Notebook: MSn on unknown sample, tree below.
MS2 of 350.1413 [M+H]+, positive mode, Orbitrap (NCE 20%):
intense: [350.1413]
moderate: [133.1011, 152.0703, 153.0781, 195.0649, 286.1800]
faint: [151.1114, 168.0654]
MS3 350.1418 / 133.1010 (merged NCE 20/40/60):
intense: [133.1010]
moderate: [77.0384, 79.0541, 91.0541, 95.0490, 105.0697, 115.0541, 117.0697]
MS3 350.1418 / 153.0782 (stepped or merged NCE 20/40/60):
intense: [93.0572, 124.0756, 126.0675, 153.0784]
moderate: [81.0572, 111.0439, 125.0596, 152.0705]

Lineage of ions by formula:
C18H24NO4S+, minus C8H11NO4S gives C10H13+
C18H24NO4S+, minus C10H13O2S gives C8H11NO2+
Write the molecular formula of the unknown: C18H23NO4S
Write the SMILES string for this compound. COc1cc(NS(=O)(=O)c2c(C)c(C)cc(C)c2C)cc(OC)c1
Library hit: N-(3,5-dimethoxyphenyl)-2,3,5,6-tetramethylbenzenesulfonamide
